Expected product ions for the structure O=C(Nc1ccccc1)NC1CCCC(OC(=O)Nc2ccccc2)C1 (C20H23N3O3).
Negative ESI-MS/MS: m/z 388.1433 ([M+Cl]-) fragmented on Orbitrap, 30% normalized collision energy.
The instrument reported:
140.0713;100
233.1295;80
151.0080;8
92.0502;5
